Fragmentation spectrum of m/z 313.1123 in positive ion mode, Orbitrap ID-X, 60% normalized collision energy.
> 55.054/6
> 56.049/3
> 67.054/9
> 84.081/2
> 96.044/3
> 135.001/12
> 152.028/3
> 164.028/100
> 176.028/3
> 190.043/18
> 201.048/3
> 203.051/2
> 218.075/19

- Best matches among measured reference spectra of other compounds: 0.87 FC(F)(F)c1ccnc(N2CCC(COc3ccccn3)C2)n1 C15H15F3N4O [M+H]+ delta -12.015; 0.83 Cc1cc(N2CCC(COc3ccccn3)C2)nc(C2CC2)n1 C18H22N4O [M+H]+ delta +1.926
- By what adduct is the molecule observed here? [M+H]+
- Molecule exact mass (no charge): 312.1045
- Candidate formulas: C17H22Cl2O (+0.8 ppm), C16H16N4OS (+1.7 ppm), C14H18FN2O3P (+3.6 ppm); 23 CHNOPSFCl formulas within 5 ppm
- From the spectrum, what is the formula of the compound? C16H16N4OS
- Which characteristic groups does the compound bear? pyridine; pyrrolidine; thiophene; pyrimidine
- Resolved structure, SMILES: c1ccc(OCC2CCN(c3ncnc4sccc34)C2)nc1
